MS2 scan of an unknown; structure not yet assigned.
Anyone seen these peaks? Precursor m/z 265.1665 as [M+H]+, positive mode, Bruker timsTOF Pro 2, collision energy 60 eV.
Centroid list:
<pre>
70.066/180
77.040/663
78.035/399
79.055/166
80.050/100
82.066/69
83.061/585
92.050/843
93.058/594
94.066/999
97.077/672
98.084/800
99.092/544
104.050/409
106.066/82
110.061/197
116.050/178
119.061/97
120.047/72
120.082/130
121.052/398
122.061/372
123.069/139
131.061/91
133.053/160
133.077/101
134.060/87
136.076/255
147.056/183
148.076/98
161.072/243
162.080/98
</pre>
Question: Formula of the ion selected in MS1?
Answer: C13H21N4O2+
Question: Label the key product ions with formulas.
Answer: 98.084 C5H10N2+, 94.066 C6H8N+, 92.050 C6H6N+
Question: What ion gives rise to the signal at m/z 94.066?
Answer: C6H8N+
Question: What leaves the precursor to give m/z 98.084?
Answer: C8H11N2O2
Question: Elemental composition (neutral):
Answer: C13H20N4O2
Question: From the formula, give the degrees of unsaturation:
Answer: 6
Question: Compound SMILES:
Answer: COc1cc(CN2CCN(CC(N)=O)CC2)ccn1
